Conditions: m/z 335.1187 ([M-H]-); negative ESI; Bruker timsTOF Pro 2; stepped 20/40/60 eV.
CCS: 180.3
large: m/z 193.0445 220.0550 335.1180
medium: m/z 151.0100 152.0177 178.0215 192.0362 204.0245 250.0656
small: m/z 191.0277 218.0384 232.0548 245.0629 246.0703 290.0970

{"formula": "C15H20N4O3S", "smiles": "Cc1sc2nc(CN3CCOC(C)C3C(N)=O)[nH]c(=O)c2c1C"}
